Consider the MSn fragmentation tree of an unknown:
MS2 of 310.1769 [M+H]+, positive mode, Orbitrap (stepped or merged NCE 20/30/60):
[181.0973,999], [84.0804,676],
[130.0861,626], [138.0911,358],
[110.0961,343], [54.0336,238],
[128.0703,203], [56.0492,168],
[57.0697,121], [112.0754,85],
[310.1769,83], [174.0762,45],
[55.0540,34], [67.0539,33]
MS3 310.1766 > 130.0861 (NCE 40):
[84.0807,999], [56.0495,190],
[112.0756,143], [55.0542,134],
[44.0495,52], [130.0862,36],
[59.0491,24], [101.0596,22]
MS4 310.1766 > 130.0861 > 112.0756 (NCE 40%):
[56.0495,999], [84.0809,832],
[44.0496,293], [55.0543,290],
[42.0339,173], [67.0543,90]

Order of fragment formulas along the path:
C15H24N3O4+ -(C9H12N2O2)-> C6H12NO2+ -(H2O)-> C6H10NO+
Formula	C15H23N3O4
Smiles	CC(C)(C)c1coc(CNC(=O)N2CCCC(C(=O)O)C2)n1
